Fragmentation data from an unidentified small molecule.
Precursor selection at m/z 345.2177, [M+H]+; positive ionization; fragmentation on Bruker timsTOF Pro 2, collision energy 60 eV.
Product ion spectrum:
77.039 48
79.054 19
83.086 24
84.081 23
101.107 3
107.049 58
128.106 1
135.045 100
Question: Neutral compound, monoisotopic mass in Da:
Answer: 344.2100
Question: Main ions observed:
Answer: 135.045 C8H7O2+, 107.049 C7H7O+, 77.039 C6H5+
Question: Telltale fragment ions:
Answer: 84.081 = tetrahydropyridinium (piperidine type); 77.039 = phenyl
Question: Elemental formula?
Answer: C20H28N2O3
Question: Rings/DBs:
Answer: 8
Question: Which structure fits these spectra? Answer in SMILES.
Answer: Cc1ccc(O)c(C(=O)N2CCC(NC(=O)C3CCCCC3)CC2)c1
